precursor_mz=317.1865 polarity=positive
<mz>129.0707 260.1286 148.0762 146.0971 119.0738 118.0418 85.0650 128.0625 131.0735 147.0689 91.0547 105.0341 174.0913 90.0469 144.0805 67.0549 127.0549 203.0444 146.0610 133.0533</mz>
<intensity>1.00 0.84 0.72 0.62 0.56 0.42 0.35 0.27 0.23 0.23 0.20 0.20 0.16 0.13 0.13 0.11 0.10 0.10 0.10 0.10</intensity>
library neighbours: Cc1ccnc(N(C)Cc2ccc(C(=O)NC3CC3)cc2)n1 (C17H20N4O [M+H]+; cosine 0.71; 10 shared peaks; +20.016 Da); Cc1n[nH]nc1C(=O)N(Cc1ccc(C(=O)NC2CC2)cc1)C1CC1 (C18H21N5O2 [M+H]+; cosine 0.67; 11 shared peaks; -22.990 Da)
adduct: [M+H]+
candidate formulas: C10H26ClFN6O2 (+0.8 ppm), C18H24N2O3 (+1.7 ppm), C8H25FN8O2S (-4.1 ppm), C11H21FN8O2 (+6.6 ppm), C16H23F3N2O (+9.4 ppm); 24 CHNOPSFCl formulas within 10 ppm
formula: C18H24N2O3
fragments: 260.1286 C15H18NO3+, 148.0762 C9H10NO+, 146.0971 C10H12N+, 119.0738 C8H9N+, 118.0418 C8H6O+
smiles: O=C(NC1CC1)c1ccc(CN(C)C(=O)C2CCOCC2)cc1
name: N-{[4-(cyclopropylcarbamoyl)phenyl]methyl}-N-methyloxane-4-carboxamide
instrument: Bruker timsTOF Pro 2
collision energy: 40 eV
ccs: 185.2
